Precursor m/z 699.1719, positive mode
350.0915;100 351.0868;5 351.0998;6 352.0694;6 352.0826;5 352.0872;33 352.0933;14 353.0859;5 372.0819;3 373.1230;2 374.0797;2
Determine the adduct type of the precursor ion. [2M+H]+
What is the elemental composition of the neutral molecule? C16H16ClN3O4
Instrument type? Bruker timsTOF Pro 2
Collision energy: 20 eV
Collision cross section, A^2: 249.8
